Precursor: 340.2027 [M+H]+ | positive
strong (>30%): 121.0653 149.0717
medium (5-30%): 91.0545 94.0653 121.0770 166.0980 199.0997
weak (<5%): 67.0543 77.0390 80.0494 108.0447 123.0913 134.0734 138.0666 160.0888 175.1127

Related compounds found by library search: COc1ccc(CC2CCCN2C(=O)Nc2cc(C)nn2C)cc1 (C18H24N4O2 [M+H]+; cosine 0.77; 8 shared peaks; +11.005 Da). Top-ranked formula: C20H25N3O2. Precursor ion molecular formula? C20H26N3O2+. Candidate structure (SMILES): N(CC1(c2ccc(OC)cc2)CCC1)C(=O)c1cn(C)nc1C1CC1. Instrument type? Bruker timsTOF Pro 2. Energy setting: 40 eV. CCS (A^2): 183.3.
